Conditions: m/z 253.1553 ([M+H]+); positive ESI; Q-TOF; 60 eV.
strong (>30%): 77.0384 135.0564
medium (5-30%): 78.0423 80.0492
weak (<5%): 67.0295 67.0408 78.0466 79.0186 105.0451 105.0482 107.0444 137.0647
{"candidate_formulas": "C13H20N2O3 (+2.5 ppm), C7H21N6O2P (+6.6 ppm), C13H20F4 (-8.3 ppm); 10 CHNOPSFCl formulas within 10 ppm", "formula": "C13H20N2O3", "fragments": "135.0564 C7H7N2O+", "groups": "ester, alcohol, pyrazole", "smiles": "CC(C)(C)n1nc(C(=O)OCCO)cc1C1CC1", "name": "2-hydroxyethyl 1-tert-butyl-5-cyclopropyl-1H-pyrazole-3-carboxylate"}
